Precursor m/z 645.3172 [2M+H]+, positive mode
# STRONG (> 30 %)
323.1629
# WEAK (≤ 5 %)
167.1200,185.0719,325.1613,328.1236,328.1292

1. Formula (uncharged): C17H18N6O
2. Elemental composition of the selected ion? C34H37N12O2+
3. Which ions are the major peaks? 323.1629 C17H19N6O+; 185.0719 C11H9N2O+
4. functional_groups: amide; benzene ring; pyrazole
5. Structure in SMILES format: Cc1nn(-c2ccccc2)cc1C(=O)N1CCn2c(C)nnc2C1
6. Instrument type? Bruker timsTOF Pro 2
7. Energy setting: 40 eV
8. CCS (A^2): 246.3
